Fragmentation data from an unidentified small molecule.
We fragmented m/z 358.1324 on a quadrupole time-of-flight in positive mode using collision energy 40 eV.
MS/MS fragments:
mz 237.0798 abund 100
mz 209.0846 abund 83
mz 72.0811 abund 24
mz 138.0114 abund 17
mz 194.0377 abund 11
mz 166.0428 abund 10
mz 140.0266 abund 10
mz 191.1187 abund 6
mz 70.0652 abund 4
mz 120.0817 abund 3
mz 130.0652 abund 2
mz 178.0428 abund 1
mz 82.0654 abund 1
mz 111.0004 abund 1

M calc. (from [M+H]+): 358.1324 - 1.0073 = 357.1251 Da
72 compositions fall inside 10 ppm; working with C19H20ClN3O2 (+2.0 ppm; RDBE 11).
So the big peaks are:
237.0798 C12H14ClN2O+, loss of C7H7NO
209.0846 C11H14ClN2+, loss of C8H7NO2
194.0377 C10H9ClNO+, loss of C9H12N2O
191.1187 C11H15N2O+, loss of C8H6ClNO
166.0428 C9H9ClN+, loss of C10H12N2O2
140.0266 C7H7ClN+, loss of C12H14N2O2
138.0114 C7H5ClN+, loss of C12H16N2O2
72.0811 C4H10N+, loss of C15H11ClN2O2
70.0652 C4H8N+, loss of C15H13ClN2O2; pyrrolinium (proline/pyrrolidine immonium)
Which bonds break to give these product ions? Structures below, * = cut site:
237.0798 *CN(C)C1CCN(c2ccccc2Cl)C1=O
194.0377 *C1CCN(c2ccccc2Cl)C1=O
191.1187 *CC(*)N(C)CC(=O)Nc1ccccc1
140.0266 *CN(*)c1ccccc1Cl
These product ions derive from C1(N(C)CC(=O)Nc2ccccc2)CCN(c2ccccc2Cl)C1=O, molecular formula C19H20ClN3O2.
